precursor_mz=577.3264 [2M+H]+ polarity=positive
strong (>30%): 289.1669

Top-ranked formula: C15H20N4O2. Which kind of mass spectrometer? Bruker timsTOF Pro 2. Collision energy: 40 eV. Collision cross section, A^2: 251.8.
